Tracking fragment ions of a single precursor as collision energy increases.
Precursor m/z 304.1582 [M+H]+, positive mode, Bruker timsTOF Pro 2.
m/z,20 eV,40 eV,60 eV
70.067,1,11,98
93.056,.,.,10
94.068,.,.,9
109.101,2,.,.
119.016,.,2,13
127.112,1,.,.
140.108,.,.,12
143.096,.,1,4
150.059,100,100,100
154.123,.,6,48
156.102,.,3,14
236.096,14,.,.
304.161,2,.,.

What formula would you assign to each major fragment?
236.096 C9H18NO4S+, 156.102 C8H14NO2+, 154.123 C9H16NO+, 150.059 C5H12NO2S+, 140.108 C8H14NO+, 119.016 C4H7O2S+, 70.067 C4H8N+
Based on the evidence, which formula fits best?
C14H25NO4S
Compound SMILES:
C1CCC(OC(CC)C(=O)N(C)C2CCS(=O)(=O)C2)C1
